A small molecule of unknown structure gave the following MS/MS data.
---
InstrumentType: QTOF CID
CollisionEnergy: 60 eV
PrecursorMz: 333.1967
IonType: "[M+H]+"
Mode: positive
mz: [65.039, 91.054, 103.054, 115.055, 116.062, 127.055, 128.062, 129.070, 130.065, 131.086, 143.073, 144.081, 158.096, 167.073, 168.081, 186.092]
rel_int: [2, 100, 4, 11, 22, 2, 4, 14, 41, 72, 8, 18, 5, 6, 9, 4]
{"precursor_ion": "C22H25N2O+", "fragments": "168.081 C12H10N+; 144.081 C10H10N+; 131.086 C10H11+; 130.065 C9H8N+; 129.070 C10H9+; 116.062 C9H8+; 115.055 C9H7+; 91.054 C7H7+", "diagnostic_ions": "130.065 = indolylmethyl (quinolinium); 91.054 = benzyl/tropylium", "formula": "C22H24N2O", "rdbe": "12", "groups": "amide; benzene ring; indole", "smiles": "O=C(CCCc1c[nH]c2ccccc12)NC1CCCc2ccccc21"}
